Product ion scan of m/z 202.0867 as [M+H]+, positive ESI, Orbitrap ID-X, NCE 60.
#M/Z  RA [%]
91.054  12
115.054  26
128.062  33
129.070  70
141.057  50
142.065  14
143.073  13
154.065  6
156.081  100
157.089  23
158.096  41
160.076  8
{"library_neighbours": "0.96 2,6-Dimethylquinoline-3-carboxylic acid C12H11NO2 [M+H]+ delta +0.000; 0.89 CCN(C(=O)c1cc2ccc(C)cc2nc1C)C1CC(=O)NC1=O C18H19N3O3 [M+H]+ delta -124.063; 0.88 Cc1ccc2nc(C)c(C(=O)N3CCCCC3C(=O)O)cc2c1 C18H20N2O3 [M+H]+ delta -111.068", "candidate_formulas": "C4H13ClFN5O (+0.8 ppm), C5H11N7S (-1.2 ppm), C12H11NO2 (+2.2 ppm), C7H14F3NS (-2.4 ppm); 5 CHNOPSFCl formulas within 5 ppm", "formula": "C12H11NO2", "rdbe": "8", "smiles": "Cc1ccc2cc(C(=O)O)c(C)nc2c1"}
